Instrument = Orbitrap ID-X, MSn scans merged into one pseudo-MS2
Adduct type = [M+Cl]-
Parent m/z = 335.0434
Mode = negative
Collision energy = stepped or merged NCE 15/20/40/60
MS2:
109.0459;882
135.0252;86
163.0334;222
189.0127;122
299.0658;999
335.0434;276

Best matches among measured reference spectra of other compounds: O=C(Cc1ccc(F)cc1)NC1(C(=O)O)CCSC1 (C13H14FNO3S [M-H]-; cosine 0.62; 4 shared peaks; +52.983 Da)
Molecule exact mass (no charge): 300.0733
Elemental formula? C16H13FN2OS
Which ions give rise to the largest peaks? 299.0658 C16H12FN2OS-, 189.0127 C9H5N2OS-, 163.0334 C8H7N2S-, 135.0252 C8H4FO-, 109.0459 C7H6F-
double_bond_equivalents: 11
Structure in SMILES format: c1cc(NC(=O)Cc2ccc(F)cc2)cc2sc(C)nc12
